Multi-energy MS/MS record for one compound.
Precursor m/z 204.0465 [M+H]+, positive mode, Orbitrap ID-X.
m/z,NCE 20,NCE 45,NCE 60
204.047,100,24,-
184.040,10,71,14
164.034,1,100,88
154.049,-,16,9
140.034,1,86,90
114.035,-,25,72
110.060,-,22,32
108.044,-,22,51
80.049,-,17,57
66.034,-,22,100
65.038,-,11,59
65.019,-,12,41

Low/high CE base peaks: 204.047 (C8H8F2NO3+) / 66.034 (C4H4N+).
fragments: 184.040 C8H7FNO3+; 164.034 C8H6NO3+; 154.049 C7H8NO3+; 140.034 C6H6NO3+; 110.060 C6H8NO+; 108.044 C6H6NO+; 80.049 C5H6N+; 66.034 C4H4N+
formula: C8H7F2NO3
smiles: O=C(O)c1ccn(CC(F)F)c(=O)c1
name: 1-(2,2-difluoroethyl)-2-oxo-1,2-dihydropyridine-4-carboxylic acid
